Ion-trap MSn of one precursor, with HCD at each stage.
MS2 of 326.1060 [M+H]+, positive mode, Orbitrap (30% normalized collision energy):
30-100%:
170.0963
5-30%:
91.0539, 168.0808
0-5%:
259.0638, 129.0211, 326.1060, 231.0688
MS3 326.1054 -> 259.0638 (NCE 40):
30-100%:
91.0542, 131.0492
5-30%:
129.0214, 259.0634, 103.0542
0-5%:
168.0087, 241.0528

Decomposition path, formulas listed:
C18H17ClN3O+ -(C4H5N)-> C14H12ClN2O+
Formula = C18H16ClN3O
Smiles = O=C(Nc1ccc(Cl)cn1)C(Cc1ccccc1)n1cccc1
